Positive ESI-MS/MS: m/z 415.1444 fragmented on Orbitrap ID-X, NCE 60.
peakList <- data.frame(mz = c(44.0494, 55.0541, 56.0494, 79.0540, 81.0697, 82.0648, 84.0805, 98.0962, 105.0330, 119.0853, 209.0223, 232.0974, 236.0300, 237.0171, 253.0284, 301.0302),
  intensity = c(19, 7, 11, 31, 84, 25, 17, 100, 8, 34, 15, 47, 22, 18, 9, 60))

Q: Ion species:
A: [M+H]+
Q: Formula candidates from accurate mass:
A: C17H29ClF2N2OS2 (-1.6 ppm), C17H20F6N2O3 (-1.7 ppm), C13H26ClF3N2O7 (-2.3 ppm), C18H24F5O3P (-2.9 ppm), C17H20F2N4O6 (+4.9 ppm); 94 CHNOPSFCl formulas within 5 ppm
Q: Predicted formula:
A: C17H20F6N2O3
Q: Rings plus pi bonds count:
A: 6
Q: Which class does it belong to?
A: Benzene and substituted derivatives / Benzoic acids and derivatives
Q: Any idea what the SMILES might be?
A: O=C(NCC1CCCCN1)c1cc(OCC(F)(F)F)ccc1OCC(F)(F)F
Q: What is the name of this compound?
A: flecainide
